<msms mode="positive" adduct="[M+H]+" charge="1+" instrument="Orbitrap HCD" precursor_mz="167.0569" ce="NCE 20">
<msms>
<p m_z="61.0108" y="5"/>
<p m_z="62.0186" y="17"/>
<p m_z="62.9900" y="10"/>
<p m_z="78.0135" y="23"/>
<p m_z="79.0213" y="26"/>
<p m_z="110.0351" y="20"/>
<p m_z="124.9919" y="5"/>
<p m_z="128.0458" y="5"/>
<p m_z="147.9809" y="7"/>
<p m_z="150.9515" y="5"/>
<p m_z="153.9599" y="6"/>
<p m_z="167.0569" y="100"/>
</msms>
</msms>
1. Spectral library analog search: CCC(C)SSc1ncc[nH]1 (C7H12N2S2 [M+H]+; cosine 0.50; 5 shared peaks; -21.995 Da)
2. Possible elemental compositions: C6H6N4O2 (+3.3 ppm)
3. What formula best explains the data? C6H6N4O2
4. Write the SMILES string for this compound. Cn1c(=O)[nH]c2nc[nH]c2c1=O
5. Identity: 1-methylxanthine
6. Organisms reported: Camellia sinensis
